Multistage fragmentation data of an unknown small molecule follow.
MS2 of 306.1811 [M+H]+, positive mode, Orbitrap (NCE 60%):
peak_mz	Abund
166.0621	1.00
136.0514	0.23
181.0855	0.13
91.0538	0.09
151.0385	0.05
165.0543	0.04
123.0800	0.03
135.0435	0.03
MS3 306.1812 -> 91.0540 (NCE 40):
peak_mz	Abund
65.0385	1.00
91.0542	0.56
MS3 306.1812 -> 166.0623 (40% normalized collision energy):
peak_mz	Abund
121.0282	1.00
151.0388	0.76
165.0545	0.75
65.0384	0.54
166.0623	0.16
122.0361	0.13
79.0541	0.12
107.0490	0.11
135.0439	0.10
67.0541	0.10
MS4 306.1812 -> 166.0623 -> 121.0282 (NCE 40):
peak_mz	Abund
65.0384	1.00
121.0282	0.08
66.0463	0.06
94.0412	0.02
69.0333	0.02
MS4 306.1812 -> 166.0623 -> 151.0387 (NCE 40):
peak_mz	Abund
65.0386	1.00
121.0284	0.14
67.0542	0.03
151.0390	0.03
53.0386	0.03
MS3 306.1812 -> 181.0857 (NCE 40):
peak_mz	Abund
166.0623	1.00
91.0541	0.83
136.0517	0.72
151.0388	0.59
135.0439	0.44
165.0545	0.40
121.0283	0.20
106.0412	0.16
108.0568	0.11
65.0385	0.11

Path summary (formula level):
C16H24N3O3+ -(C9H17N3O3)-> C7H7+
C16H24N3O3+ -(C7H14N3)-> C9H10O3+ -(C2H5O)-> C7H5O2+
C16H24N3O3+ -(C7H14N3)-> C9H10O3+ -(CH3)-> C8H7O3+
C16H24N3O3+ -(C6H11N3)-> C10H13O3+
formula	C16H23N3O3
smiles	COc1ccc(CNCCCn2ccnc2)c(OC)c1OC
